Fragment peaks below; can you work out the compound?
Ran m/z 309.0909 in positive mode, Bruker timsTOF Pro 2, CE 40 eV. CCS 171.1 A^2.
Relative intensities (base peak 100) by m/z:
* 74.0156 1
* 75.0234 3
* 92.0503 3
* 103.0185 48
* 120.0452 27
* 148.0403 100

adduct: [M+H]+
formula: C14H16N2O4S
rdbe: 8
groups: ester; amide; thioether; benzene ring
smiles: CCOC(=O)C1CSCN1C(=O)c1ccc(C(N)=O)cc1
